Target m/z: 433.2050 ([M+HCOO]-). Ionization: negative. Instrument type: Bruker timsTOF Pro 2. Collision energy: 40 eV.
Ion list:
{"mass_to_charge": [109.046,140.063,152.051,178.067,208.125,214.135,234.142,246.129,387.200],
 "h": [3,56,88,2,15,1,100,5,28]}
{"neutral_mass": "388.2075", "neutral_losses": "CH2O2 (formic acid from the adduct) to 387.200", "formula": "C21H26F2N4O", "rdbe": "10", "smiles": "CCc1ncnc(N2CCC(C(C)NC(=O)c3ccc(F)c(C)c3)CC2)c1F"}
